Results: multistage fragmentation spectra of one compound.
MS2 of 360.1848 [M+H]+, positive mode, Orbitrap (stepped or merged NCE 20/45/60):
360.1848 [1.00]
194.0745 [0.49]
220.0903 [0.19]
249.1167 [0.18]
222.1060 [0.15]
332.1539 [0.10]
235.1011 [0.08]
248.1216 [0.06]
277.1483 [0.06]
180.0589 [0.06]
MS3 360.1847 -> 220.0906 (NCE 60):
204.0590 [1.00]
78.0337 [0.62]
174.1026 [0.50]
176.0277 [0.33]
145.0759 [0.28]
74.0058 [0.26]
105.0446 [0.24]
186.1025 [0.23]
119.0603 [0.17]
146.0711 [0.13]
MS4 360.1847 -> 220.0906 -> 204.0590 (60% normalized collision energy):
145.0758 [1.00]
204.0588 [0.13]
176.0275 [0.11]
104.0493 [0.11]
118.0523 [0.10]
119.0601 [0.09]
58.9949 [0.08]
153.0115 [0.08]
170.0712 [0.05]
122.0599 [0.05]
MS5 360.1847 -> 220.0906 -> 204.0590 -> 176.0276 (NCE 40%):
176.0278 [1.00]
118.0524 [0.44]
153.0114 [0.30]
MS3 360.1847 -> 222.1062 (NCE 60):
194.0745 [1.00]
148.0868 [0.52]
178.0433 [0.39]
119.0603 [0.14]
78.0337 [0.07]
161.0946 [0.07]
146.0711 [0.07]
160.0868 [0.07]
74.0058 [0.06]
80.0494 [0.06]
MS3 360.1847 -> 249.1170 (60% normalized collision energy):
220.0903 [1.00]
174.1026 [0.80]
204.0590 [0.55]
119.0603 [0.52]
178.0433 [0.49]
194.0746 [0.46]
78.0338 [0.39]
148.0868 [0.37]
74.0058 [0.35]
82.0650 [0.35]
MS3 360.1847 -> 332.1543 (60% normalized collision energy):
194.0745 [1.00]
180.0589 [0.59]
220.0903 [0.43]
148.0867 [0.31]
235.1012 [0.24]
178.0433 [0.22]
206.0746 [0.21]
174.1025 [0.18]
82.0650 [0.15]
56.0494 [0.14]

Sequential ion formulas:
C18H26N5OS+ -(C7H12N2O)-> C11H14N3S+ -(CH4)-> C10H10N3S+ -(C2H4)-> C8H6N3S+
C18H26N5OS+ -(C7H10N2O)-> C11H16N3S+
C18H26N5OS+ -(C6H9NO)-> C12H17N4S+
C18H26N5OS+ -(C2H4)-> C16H22N5OS+
- Identify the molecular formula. C18H25N5OS
- Structural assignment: C1CCC1c1cc(N2CCN(Cc3cc(C)on3)CC2)nc(SC)n1
